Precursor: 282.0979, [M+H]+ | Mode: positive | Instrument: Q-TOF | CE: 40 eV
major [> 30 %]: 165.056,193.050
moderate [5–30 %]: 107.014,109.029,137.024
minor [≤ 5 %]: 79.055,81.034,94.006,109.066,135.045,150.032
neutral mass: 281.0899
precursor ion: C13H16NO6+
fragments: 193.050 C10H9O4+, 165.056 C9H9O3+, 137.024 C7H5O3+, 109.029 C6H5O2+, 107.014 C6H3O2+
formula: C13H15NO6
rdbe: 7
groups: carboxylic acid, amide, methoxy, benzene ring
name: 3-[(8-methoxy-2,3-dihydro-1,4-benzodioxin-6-yl)formamido]propanoic acid
smiles: COc1cc(C(=O)NCCC(=O)O)cc2c1OCCO2
